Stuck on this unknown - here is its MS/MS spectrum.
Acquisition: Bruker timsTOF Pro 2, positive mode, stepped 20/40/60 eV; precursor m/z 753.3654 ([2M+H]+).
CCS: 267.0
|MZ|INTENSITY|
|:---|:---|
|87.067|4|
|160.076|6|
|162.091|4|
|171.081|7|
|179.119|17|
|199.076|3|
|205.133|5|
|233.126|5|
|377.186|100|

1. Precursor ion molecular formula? C46H49N4O6+
2. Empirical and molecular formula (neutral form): C23H24N2O3
3. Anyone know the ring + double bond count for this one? 13
4. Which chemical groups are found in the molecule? amide; benzene ring
5. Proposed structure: CC(Oc1cccc2ccccc12)C(=O)Nc1ccc(CC(=O)N(C)C)cc1
